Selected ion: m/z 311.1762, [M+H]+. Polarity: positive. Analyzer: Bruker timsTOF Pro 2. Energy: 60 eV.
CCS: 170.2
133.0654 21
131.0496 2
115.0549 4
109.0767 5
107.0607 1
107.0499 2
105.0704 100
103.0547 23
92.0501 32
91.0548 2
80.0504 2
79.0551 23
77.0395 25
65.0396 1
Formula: C19H22N2O2
Fragments: 105.0704 C8H9+, 92.0501 C6H6N+, 77.0395 C6H5+
Smiles: c1ccc(CN(C(=O)C2CCc3ccccc3O2)C(C)C)nc1
